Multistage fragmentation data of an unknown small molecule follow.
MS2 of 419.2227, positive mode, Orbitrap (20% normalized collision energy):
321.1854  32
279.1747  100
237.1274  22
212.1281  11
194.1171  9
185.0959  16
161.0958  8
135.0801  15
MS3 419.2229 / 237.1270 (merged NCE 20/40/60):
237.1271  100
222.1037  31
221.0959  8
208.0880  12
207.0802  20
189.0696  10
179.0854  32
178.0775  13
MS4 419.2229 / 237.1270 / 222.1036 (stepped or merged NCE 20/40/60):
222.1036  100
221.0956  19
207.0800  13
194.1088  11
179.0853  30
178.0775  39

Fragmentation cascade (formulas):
C24H32FO5+, minus C7H15FO4 gives C17H17O+, minus CH3 gives C16H14O+
Question: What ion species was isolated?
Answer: [M+H]+
Question: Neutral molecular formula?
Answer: C24H31FO5
Question: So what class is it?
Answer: Steroids and steroid derivatives / Pregnane steroids
Question: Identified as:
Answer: Fluorometholone acetate
Question: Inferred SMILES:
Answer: CC(=O)OC1(C(C)=O)CCC2C3CC(C)C4=CC(=O)C=CC4(C)C3(F)C(O)CC21C
